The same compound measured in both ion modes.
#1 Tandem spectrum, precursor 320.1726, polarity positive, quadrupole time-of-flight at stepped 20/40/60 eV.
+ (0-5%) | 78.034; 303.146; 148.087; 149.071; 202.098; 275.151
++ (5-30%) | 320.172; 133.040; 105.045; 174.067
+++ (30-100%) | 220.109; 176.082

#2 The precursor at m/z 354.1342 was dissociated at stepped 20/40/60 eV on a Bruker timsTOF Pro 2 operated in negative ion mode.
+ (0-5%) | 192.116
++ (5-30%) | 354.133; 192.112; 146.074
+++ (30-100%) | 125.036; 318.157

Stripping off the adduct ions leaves 319.1653 from 320.1726 as [M+H]+, 319.1648 from 354.1342 as [M+Cl]-.
formula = C15H21N5O3
fragments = from the [M+H]+ precursor, 220.109 C11H14N3O2+; 176.082 C9H10N3O+; 174.067 C9H8N3O+; 133.040 C7H5N2O+; 105.045 C6H5N2+
name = 1-({[2-methyl-6-(morpholin-4-yl)pyridin-3-yl]carbamoyl}amino)cyclopropane-1-carboxamide
smiles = Cc1nc(N2CCOCC2)ccc1NC(=O)NC1(C(N)=O)CC1
